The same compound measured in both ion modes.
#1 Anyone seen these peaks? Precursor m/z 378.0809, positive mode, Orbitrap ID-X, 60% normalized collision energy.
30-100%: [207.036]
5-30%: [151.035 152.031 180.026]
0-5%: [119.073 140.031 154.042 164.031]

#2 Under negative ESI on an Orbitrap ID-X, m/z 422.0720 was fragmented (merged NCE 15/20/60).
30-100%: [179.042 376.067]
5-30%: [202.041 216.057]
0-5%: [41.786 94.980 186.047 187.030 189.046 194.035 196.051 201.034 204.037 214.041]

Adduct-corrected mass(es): 377.0736 from 378.0809 as [M+H]+; 377.0738 from 422.0720 as [M+HCOO]-.
Q: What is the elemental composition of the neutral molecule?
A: C18H14ClF2N3O2
Q: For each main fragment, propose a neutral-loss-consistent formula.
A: from the [M+H]+ precursor, 207.036 C10H5F2N2O+
Q: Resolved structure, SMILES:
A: O=C(NCC(O)c1cccc(Cl)c1)c1cn[nH]c1-c1c(F)cccc1F
